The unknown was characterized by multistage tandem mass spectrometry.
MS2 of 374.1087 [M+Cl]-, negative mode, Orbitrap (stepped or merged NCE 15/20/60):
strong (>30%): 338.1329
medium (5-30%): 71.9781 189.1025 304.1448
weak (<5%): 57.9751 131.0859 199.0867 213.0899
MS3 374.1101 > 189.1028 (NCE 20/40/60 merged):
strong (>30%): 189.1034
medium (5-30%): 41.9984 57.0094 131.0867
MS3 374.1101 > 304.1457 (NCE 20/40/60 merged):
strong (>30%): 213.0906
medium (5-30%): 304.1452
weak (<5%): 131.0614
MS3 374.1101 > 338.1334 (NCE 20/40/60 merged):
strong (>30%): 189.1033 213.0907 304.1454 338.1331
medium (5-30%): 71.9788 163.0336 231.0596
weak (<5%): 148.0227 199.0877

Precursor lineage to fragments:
C19H21ClN3OS- -(C8H8ClNS)-> C11H13N2O-
C19H21ClN3OS- -(ClH)-> C19H20N3OS-
Formula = C19H21N3OS
Smiles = Cc1ccc(C2CC2C(=O)NNC(=S)NCc2ccccc2)cc1
Name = N-benzyl-2-{[2-(4-methylphenyl)cyclopropyl]carbonyl}hydrazinecarbothioamide
